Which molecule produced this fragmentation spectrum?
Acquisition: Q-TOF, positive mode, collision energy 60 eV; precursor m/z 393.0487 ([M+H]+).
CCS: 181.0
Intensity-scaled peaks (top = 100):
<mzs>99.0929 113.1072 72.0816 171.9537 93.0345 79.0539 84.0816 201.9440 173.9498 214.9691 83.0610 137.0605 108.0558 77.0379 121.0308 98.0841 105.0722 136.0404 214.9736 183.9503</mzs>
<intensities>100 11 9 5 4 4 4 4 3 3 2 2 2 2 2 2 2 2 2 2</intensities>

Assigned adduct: [M+H]+. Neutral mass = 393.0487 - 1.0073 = 392.0414 Da.
The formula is C14H21BrN2O4S (+2.3 ppm, RDBE 5).
My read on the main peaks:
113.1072 C6H13N2+, loss of C8H9BrO4S
99.0929 C5H11N2+, loss of C9H11BrO4S
84.0816 C5H10N+, loss of C9H12BrNO4S
79.0539 C6H7+, loss of C8H15BrN2O4S
72.0816 C4H10N+, loss of C10H12BrNO4S
Possible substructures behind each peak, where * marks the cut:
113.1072 *N1CC(C)NC(C)C1
72.0816 *C(C)NC(*)C
Correct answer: COc1cc(Br)c(S(=O)(=O)N2CC(C)NC(C)C2)cc1OC with formula C14H21BrN2O4S
